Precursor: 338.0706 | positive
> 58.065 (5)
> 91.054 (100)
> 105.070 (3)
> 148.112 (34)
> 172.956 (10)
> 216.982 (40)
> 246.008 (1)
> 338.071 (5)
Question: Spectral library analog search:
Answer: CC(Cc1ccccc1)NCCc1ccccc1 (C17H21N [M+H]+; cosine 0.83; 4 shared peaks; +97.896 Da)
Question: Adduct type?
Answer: [M+H]+
Question: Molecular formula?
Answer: C17H17Cl2NO2
Question: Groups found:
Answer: ester, tertiary amine, benzene ring, aryl chloride
Question: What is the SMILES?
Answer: CN(CCOC(=O)c1ccc(Cl)cc1Cl)Cc1ccccc1
Question: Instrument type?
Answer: Orbitrap ID-X
Question: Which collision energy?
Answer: 30% (normalized)
